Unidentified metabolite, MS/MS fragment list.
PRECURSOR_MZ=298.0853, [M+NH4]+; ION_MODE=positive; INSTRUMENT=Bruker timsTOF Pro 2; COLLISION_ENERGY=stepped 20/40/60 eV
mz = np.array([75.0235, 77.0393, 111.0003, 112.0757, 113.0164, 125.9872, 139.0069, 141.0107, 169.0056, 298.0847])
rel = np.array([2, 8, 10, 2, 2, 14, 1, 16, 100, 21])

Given [M+NH4]+, one obtains M = 298.0853 - 18.0338 = 280.0515 Da.
Exam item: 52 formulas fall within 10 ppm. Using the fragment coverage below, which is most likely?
C12H12N2O4S -1.1 ppm, 100%
C11H10FN4O2P -3.8 ppm, 100%
C12H10ClFN4O -4.4 ppm, 100%
C12H12N2O4S and C11H10FN4O2P tie on the fragments. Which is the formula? C12H12N2O4S (-1.1 ppm, RDBE 8).
My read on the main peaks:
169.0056 C6H5N2O2S+, loss of C6H11NO2
141.0107 C5H5N2OS+, loss of C7H11NO3
111.0003 C4H3N2S+, loss of C8H13NO4
These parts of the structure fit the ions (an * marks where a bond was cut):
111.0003 *Cc1csc(N*)n1
Our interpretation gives ethyl 2-[2-(furan-2-amido)-1,3-thiazol-4-yl]acetate (C12H12N2O4S): CCOC(=O)Cc1csc(NC(=O)c2ccco2)n1
